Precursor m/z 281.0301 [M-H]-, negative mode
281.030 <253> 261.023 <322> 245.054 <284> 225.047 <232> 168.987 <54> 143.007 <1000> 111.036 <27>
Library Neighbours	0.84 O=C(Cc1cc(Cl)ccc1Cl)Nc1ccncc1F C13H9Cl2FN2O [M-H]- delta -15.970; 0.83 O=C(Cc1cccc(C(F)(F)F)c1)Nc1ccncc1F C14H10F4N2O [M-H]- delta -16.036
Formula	C13H9ClF2N2O
Fragments	261.023 C13H7ClFN2O-; 245.054 C13H7F2N2O-; 143.007 C7H5ClF-
Neutral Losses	FH (hydrogen fluoride) to 261.023; ClH (hydrogen chloride) to 245.054
Rdbe	9
Smiles	c1(CC(=O)Nc2ccncc2F)ccc(F)cc1Cl
Name	2-(2-chloro-4-fluorophenyl)-N-(3-fluoropyridin-4-yl)acetamide
Instrument	Bruker timsTOF Pro 2
Collision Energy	20 eV
Ccs	159.0
